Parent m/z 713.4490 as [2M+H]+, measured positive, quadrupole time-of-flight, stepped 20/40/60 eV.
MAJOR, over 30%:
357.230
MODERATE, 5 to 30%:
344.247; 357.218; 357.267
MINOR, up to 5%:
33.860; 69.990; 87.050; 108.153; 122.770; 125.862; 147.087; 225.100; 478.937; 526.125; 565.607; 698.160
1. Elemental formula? C20H28N4O2
2. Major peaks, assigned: 357.230 C20H29N4O2+
3. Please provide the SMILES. CC(C)Oc1cccc(CNCC2CC(=O)N(C)C2c2nccn2C)c1
